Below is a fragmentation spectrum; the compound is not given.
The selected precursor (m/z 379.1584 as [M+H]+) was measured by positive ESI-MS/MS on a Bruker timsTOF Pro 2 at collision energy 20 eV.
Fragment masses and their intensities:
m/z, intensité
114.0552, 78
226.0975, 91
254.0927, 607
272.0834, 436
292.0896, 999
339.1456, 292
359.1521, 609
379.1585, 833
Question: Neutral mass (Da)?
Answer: 378.1503
Question: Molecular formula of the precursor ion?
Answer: C18H21F2N4O3+
Question: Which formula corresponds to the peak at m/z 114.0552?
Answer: C5H8NO2+
Question: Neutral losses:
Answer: FH (hydrogen fluoride) to 359.1521; C4H9NO (morpholine) to 292.0896
Question: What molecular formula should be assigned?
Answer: C18H20F2N4O3
Question: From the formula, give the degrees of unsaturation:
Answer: 10
Question: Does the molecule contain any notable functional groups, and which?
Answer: amide, benzene ring, morpholine, pyrazole
Question: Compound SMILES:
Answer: Cc1ccc(NC(=O)c2cn(C)nc2C(F)F)cc1C(=O)N1CCOCC1
Question: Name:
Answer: 3-(difluoromethyl)-1-methyl-N-[4-methyl-3-(morpholine-4-carbonyl)phenyl]-1H-pyrazole-4-carboxamide
